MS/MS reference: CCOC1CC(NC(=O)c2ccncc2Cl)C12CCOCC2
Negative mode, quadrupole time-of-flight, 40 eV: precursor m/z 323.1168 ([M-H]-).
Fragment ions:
m/z,Rel. Int.,label
111.995,100,C5H3ClN-
136.077,2,C8H10NO-
165.993,4,C7H3ClN2O-
181.017,9,C8H6ClN2O-
CCS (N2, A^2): 177.2
